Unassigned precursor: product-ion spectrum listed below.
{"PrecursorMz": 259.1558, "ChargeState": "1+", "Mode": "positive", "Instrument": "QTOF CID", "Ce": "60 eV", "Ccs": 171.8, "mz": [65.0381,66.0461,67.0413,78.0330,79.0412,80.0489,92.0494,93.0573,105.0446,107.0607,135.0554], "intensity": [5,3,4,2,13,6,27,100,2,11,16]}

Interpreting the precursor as [M+H]+ gives M = 259.1558 - 1.0073, i.e. 258.1485 Da.
Searched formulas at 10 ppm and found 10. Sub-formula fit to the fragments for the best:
C14H18N4O +1.8 ppm, 100%
C11H19FN4O2 -2.6 ppm, 90%
C12H23N2O2P -4.6 ppm, 90%
C7H15FN10 +7.8 ppm, 100%
The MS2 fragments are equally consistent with C14H18N4O and with C7H15FN10; C14H18N4O is the formula (+1.8 ppm, RDBE 8).
The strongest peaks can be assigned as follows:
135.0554 C7H7N2O+, loss of C7H12N2
107.0607 C6H7N2+, loss of C8H12N2O
93.0573 C6H7N+, loss of C8H12N3O
92.0494 C6H6N+, loss of C8H13N3O
79.0412 C5H5N+, loss of C9H14N3O
Give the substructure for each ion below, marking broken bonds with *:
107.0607 *NCc1cccnc1
93.0573 *Cc1cccnc1
92.0494 *Cc1cccnc1
79.0412 *c1cccnc1
Annotation: c1cncc(CNc2nnc(CC3CCCC3)o2)c1, C14H18N4O
